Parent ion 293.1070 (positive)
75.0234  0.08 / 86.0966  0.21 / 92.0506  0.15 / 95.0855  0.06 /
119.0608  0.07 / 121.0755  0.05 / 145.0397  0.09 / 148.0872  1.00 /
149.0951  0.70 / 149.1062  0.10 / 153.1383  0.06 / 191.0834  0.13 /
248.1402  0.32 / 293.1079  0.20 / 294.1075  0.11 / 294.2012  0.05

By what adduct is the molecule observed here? [M+H]+. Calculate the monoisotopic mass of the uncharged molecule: 292.0994. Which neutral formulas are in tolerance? C13H16N4O2S (+1.1 ppm), C12H20O6S (+5.7 ppm), C12H18ClF5 (-6.8 ppm), C6H16F3N6O2P (-9.3 ppm); 40 CHNOPSFCl formulas within 10 ppm. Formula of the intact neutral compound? C13H16N4O2S. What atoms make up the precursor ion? C13H17N4O2S+. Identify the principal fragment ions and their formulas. 191.0834 C7H15N2O2S+; 148.0872 C8H10N3+; 92.0506 C6H6N+. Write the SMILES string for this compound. CN1CCN(S(=O)(=O)CC2(C#N)CC2)c2cnccc21. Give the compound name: 1-[({1-methyl-1H,2H,3H,4H-pyrido[3,4-b]pyrazin-4-yl}sulfonyl)methyl]cyclopropane-1-carbonitrile. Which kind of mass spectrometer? Bruker timsTOF Pro 2. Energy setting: 20/40/60 eV combined. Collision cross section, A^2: 234.4.
